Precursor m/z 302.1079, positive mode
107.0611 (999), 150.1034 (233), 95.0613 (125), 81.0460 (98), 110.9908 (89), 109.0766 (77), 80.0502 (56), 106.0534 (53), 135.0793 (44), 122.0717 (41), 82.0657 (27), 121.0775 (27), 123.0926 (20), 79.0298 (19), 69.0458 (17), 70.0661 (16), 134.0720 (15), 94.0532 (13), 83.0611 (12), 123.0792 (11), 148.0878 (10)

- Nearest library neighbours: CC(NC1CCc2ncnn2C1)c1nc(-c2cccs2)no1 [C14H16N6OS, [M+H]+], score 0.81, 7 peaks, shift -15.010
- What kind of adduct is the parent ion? [M+H]+
- Exact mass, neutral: 301.0997
- Formula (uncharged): C14H15N5OS
- Precursor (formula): C14H16N5OS+
- Assign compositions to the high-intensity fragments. 150.1034 C8H12N3+, 122.0717 C6H8N3+, 109.0766 C6H9N2+, 107.0611 C6H7N2+, 106.0534 C6H6N2+, 95.0613 C5H7N2+, 81.0460 C4H5N2+, 80.0502 C5H6N+
- Structure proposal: CC(c1nnc(-c2cccs2)o1)N1CCn2ccnc2C1
- Instrument: Bruker timsTOF Pro 2
- CE: 60 eV
- Collision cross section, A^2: 169.6
